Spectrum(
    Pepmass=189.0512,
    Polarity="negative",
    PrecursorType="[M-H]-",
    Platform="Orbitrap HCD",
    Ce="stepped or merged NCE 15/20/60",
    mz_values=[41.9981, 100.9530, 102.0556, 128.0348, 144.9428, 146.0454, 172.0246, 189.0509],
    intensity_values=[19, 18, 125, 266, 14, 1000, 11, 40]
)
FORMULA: C6H10N2O5
SMILES: NC(=O)NC(CCC(=O)O)C(=O)O
NAME: Carglumic acid
